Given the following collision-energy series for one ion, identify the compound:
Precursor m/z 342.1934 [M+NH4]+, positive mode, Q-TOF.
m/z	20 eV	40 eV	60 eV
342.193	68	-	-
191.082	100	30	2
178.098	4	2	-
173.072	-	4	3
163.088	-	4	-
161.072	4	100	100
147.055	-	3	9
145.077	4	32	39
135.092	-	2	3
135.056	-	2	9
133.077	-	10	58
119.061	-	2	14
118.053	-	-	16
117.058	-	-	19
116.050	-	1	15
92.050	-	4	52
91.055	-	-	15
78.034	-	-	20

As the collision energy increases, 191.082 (C10H11N2O2+) gives way to 161.072 (C9H9N2O+) as the dominant ion.
- Assigned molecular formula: C18H20N4O2
- SMILES: CC(C)Oc1ccc(C(=O)N(CCC#N)Cc2ccccn2)cn1
